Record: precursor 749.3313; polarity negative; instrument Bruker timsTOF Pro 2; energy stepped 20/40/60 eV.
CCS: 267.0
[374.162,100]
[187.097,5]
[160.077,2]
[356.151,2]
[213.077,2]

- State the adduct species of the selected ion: [2M-H]-
- Monoisotopic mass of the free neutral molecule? 375.1695
- Formula: C21H21N5O2
- Any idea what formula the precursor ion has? C42H41N10O4-
- What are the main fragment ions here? 374.162 C21H20N5O2-
- Assigned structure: c1cccc(-c2nc(CC)n[nH]2)c1NC(=O)c1ccc(NC(=O)C2CC2)cc1
- Exam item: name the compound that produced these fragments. 4-cyclopropaneamido-N-[2-(3-ethyl-1H-1,2,4-triazol-5-yl)phenyl]benzamide
